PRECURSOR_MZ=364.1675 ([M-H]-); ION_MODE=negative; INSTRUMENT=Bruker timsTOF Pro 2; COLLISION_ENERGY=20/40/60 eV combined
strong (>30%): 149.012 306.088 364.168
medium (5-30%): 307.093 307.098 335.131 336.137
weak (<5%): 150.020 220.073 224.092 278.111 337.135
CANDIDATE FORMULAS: C18H30ClF2NS (-2.1 ppm), C21H23N3O3 (+2.3 ppm), C18H27N3O3S (-6.9 ppm); 53 CHNOPSFCl formulas within 10 ppm
FORMULA: C21H23N3O3
PRECURSOR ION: C21H22N3O3-
FRAGMENTS: 336.137 C19H18N3O3-, 335.131 C19H17N3O3-, 307.098 C17H13N3O3-, 306.088 C17H12N3O3-
SMILES: CCOc1ccc(OCC)c(NC(=O)c2ccc(Cn3cccn3)cc2)c1
NAME: N-(2,5-diethoxyphenyl)-4-[(1H-pyrazol-1-yl)methyl]benzamide
